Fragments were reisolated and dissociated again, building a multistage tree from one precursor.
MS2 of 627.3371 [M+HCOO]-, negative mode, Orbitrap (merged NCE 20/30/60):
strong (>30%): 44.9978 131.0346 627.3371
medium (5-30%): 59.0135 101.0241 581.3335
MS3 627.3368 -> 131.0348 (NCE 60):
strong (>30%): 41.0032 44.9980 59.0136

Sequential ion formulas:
C32H51O12- -(C27H44O8)-> C5H7O4-
{"formula": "C31H50O10", "smiles": "C=CC1(C)C=C2CCC3C(C)(C)C(OC4OC(CO)C(O)C4O)CCC3(C)C2CC1OC1OC(C)C(O)C(O)C1O"}
